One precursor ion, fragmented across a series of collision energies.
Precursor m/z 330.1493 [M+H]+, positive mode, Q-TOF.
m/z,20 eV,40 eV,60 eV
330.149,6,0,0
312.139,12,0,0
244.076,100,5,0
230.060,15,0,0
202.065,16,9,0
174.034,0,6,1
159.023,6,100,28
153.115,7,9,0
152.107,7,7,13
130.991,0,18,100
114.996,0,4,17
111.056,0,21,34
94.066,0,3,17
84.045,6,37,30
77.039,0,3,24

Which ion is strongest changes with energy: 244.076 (C9H14N3O3S+) at the low end, 130.991 (C3H3N2O2S+) at the high end.
fragments: 312.139 C14H22N3O3S+, 244.076 C9H14N3O3S+, 230.060 C8H12N3O3S+, 202.065 C7H12N3O2S+, 152.107 C9H14NO+, 130.991 C3H3N2O2S+, 114.996 C3H3N2OS+, 94.066 C6H8N+
formula: C14H23N3O4S
smiles: CCn1nccc1S(=O)(=O)N1CCOCC1C1CCCC1O
